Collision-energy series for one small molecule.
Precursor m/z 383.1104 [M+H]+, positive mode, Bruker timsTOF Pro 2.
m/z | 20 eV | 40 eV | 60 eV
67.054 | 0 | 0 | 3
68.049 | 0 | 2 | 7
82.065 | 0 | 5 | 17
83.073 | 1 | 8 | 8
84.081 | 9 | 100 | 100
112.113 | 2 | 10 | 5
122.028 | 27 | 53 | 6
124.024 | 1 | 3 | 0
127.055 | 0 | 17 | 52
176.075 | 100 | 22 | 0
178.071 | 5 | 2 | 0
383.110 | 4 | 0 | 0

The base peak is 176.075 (C7H14NO2S+) when the collision energy is low and 84.081 (C5H10N+) when it is high.
1. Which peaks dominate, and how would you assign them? 176.075 C7H14NO2S+, 127.055 C10H7+, 122.028 C3H8NO2S+, 84.081 C5H10N+, 82.065 C5H8N+
2. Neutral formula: C17H22N2O4S2
3. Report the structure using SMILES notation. CCS(=O)(=O)N1CCC(NS(=O)(=O)c2ccc3ccccc3c2)CC1
